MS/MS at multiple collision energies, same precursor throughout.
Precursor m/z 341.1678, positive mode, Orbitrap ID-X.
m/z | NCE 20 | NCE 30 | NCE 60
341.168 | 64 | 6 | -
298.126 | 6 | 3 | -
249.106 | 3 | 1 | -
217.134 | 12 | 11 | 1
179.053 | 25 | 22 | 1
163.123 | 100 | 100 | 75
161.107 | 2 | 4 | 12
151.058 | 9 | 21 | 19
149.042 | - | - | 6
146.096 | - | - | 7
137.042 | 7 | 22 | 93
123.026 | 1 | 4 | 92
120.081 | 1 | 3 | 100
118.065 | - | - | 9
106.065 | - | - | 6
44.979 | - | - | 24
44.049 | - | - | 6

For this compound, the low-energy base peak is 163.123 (C10H15N2+) and the high-energy base peak is 120.081 (C8H10N+).
Question: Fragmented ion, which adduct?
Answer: [M+H]+
Question: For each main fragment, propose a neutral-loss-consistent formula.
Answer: 217.134 C13H17N2O+, 179.053 C10H11OS+, 163.123 C10H15N2+, 161.107 C10H13N2+, 151.058 C9H11S+, 137.042 C8H9S+, 123.026 C7H7S+, 120.081 C8H10N+
Question: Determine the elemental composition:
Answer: C20H24N2OS
Question: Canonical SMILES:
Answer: Cc1ccc(SCCC(=O)N2CCN(c3ccccc3)CC2)cc1
